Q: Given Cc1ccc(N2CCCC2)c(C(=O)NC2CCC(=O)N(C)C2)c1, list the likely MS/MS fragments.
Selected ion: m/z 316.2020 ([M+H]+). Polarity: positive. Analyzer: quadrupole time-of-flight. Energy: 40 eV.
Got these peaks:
# s (above 30% of base peak)
170.097 [C12H12N+]; 188.108 [C12H14NO+]
# m (5-30%)
154.066 [C11H8N+]; 155.074 [C11H9N+]
# w (below 5%)
128.063 [C10H8+]; 143.086 [C11H11+]; 153.071; 168.081 [C12H10N+]; 169.089 [C12H11N+]
CCS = 180.7
